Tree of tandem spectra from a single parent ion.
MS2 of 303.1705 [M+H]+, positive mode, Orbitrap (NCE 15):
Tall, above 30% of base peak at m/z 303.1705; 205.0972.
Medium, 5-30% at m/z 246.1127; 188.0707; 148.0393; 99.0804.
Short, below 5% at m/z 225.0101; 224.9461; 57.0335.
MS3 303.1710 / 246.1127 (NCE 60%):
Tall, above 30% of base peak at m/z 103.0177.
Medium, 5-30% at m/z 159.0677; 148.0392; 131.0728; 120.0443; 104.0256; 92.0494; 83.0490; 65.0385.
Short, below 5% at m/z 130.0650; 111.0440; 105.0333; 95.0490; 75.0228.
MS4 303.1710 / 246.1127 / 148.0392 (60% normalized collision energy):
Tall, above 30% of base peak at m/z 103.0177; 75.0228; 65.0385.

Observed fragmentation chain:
C17H23N2O3+, minus C3H7N gives C14H16NO3+, minus C6H10O gives C8H6NO2+
1. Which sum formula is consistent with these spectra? C17H22N2O3
2. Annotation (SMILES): C1(C)(NC(=O)c2ccc(C(=O)NC3CC3)cc2)CCCOC1
